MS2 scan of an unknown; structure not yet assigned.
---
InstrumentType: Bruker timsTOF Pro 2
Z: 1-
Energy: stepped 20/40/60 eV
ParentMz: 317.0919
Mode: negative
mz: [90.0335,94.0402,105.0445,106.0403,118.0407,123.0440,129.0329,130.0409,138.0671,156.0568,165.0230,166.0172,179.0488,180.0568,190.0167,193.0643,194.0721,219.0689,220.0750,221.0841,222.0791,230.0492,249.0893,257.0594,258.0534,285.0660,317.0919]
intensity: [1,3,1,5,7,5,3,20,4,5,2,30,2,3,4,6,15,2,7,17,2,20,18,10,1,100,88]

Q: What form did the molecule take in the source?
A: [M-H]-
Q: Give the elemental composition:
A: C14H15ClN6O
Q: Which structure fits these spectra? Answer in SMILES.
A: COC1CN(c2ncc(Cl)c(C)c2C#N)CC1c1c[nH]nn1
